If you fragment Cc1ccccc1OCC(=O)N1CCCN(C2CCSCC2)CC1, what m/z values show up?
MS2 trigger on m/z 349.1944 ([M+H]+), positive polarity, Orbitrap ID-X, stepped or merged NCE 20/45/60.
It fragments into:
- BIG PEAKS [above 30% of base peak]: 349.1946; 101.0416
- MID-SIZE PEAKS [5-30%]: 58.9947; 67.0539; 206.1174; 121.0643; 99.0675; 174.1025
